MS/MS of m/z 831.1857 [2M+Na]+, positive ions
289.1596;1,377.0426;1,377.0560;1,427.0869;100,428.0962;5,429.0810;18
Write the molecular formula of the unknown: C18H20N4O3S2
Instrument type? Bruker timsTOF Pro 2
Which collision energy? 40 eV
Collision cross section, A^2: 265.7
